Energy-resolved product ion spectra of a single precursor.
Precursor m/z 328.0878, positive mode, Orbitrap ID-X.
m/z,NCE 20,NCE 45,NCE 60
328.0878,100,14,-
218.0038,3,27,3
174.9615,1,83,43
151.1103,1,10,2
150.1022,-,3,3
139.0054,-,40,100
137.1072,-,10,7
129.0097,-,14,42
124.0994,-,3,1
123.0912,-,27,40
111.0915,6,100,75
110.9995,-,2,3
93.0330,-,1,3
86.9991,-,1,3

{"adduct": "[M+H]+", "fragments": "218.0038 C8H9ClNO2S+; 174.9615 C6H4ClO2S+; 151.1103 C8H13N3+; 137.1072 C8H13N2+; 123.0912 C7H11N2+; 111.0915 C6H11N2+", "formula": "C14H18ClN3O2S", "smiles": "Cc1nn(CCNS(=O)(=O)c2ccc(Cl)cc2)c(C)c1C"}
